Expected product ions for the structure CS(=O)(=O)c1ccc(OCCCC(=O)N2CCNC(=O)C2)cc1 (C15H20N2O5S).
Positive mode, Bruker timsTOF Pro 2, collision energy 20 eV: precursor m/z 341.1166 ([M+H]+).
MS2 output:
101.071 342 C4H9N2O+
169.098 999 C8H13N2O2+
241.053 36 C11H13O4S+
284.096 80 C13H18NO4S+
313.122 49 C14H21N2O4S+
341.117 740 C15H21N2O5S+
CCS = 162.8
